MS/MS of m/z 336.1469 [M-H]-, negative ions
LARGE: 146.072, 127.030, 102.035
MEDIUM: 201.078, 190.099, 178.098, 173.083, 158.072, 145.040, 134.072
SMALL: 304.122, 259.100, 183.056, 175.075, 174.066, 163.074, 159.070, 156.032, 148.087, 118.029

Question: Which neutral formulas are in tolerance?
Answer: C18H19N5O2 (+0.9 ppm), C10H23F4N5OS (-5.2 ppm), C15H23N5O2S (-9.1 ppm); 38 CHNOPSFCl formulas within 10 ppm
Question: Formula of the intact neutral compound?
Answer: C18H19N5O2
Question: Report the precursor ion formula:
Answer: C18H18N5O2-
Question: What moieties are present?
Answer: amide, methoxy, nitrile, benzene ring, pyrrolidine
Question: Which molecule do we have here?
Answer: 4-[(2S,4R)-2-(3-cyclopropyl-1H-1,2,4-triazol-5-yl)-4-methoxypyrrolidine-1-carbonyl]benzonitrile
Question: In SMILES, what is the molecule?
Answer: COC1CC(c2nc(C3CC3)n[nH]2)N(C(=O)c2ccc(C#N)cc2)C1
Question: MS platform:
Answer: Bruker timsTOF Pro 2
Question: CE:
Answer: 40 eV
Question: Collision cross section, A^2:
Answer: 184.2
